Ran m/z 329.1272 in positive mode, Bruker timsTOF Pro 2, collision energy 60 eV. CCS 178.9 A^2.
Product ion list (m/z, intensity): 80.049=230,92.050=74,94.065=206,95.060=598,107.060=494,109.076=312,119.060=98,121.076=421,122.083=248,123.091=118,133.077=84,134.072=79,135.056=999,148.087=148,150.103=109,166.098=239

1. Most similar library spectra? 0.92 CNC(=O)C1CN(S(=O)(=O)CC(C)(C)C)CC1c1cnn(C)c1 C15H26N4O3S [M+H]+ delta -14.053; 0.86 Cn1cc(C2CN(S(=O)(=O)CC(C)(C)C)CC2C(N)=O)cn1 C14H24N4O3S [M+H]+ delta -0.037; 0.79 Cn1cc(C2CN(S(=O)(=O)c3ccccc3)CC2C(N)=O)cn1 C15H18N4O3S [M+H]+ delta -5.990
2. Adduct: [M+H]+
3. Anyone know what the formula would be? C13H20N4O4S
4. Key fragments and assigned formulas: 135.056 C7H7N2O+, 121.076 C7H9N2+, 109.076 C6H9N2+, 107.060 C6H7N2+, 95.060 C5H7N2+
5. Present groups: amide, sulfonamide, pyrrolidine, pyrazole
6. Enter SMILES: CNC(=O)C1CN(S(=O)(=O)C2COC2)CC1c1cnn(C)c1
